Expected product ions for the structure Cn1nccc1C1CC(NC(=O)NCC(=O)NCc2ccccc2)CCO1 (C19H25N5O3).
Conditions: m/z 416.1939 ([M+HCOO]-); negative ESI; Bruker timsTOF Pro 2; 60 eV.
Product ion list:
strong (>30%): 163.0881
medium (5-30%): 106.0666 77.0397
weak (<5%): 134.0613 83.0247
Ion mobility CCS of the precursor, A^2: 201.4
